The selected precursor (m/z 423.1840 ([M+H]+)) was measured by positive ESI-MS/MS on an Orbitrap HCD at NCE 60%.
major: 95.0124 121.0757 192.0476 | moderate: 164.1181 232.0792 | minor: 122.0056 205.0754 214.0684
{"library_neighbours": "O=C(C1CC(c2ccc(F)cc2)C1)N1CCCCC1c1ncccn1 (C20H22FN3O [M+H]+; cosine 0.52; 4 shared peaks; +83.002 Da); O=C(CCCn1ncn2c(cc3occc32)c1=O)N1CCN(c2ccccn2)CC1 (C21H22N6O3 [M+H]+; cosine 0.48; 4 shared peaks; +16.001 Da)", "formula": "C23H26N4O2S", "groups": "amide; tertiary amine; pyridine; piperazine; furan; thiophene", "smiles": "O=C(Nc1sc2c(c1CN1CCN(c3ccccn3)CC1)CCCC2)c1ccco1"}
